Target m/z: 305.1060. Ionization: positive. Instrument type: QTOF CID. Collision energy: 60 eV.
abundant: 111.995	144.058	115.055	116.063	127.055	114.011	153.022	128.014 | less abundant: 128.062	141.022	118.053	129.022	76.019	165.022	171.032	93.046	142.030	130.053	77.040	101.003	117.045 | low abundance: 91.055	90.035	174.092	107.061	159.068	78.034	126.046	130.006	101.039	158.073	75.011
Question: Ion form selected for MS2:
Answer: [M+H]+
Question: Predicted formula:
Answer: C16H17ClN2O2
Question: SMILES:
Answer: COc1cccc(C2CC(O)CN2c2ncccc2Cl)c1
Question: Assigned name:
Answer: 1-(3-chloropyridin-2-yl)-5-(3-methoxyphenyl)pyrrolidin-3-ol
